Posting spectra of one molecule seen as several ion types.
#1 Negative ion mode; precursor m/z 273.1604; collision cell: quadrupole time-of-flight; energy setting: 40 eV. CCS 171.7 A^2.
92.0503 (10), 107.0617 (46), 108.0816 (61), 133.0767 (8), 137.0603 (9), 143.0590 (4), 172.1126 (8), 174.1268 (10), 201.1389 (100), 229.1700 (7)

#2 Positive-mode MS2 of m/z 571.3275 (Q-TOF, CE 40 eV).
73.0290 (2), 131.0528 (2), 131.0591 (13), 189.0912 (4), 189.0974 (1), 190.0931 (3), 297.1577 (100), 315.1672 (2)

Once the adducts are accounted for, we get 274.1677 from 273.1604 as [M-H]-; 274.1691 from 571.3275 as [2M+Na]+.
FORMULA	C16H22N2O2
FRAGMENTS	from the [2M+Na]+ precursor, 297.1577 C16H22N2NaO2+; 131.0591 C6H8N2Na+
SMILES	O=C(O)C1(n2cc(C3CC3)cn2)CCCC2(CCC2)C1
NAME	6-(4-cyclopropyl-1H-pyrazol-1-yl)spiro[3.5]nonane-6-carboxylic acid
